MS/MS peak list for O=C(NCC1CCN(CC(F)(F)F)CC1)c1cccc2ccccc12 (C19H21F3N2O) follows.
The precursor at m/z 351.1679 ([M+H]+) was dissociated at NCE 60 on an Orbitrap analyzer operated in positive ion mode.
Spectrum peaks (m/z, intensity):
127.0540 = 0.02 C10H7+, 145.0644 = 0.29, 155.0486 = 1.00 C11H7O+, 155.0605 = 0.23, 180.0992 = 0.02 C8H13F3N+
